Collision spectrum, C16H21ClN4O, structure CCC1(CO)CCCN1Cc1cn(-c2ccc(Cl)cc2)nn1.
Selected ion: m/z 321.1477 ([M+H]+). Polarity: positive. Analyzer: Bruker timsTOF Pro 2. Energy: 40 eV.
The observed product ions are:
95.0859 5 C7H11+ | 101.0387 7 | 102.0462 5 | 111.0810 3 C7H11O+ | 112.1122 7 C7H14N+ | 113.0961 4 C7H13O+ | 124.1124 13 C8H14N+ | 128.0501 46 | 138.0110 3 | 142.1229 52 C8H16NO+ | 164.0269 100 | 193.0532 5
CCS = 180.8
